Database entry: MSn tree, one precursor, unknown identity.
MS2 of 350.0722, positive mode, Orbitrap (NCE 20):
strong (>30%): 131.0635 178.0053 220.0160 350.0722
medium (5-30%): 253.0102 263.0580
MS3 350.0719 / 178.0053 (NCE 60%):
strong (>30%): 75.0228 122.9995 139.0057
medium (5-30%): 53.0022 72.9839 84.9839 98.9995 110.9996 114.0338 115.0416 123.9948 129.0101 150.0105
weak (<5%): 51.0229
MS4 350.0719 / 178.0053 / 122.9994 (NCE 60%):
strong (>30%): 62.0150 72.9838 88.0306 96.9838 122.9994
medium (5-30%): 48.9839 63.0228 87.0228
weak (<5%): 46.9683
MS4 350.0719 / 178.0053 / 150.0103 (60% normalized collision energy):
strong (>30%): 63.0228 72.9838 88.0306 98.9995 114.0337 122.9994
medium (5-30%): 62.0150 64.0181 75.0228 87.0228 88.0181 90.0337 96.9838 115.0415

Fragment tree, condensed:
C16H17ClN3O2S+, minus C7H12N2OS gives C9H5ClNO+, minus C2HNO gives C7H4Cl+
C16H17ClN3O2S+, minus C7H12N2OS gives C9H5ClNO+, minus CO gives C8H5ClN+
The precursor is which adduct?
[M+H]+
Chemical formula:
C16H16ClN3O2S
Putative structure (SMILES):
CCSC1=NCCN1C(=O)c1c(-c2ccccc2Cl)noc1C
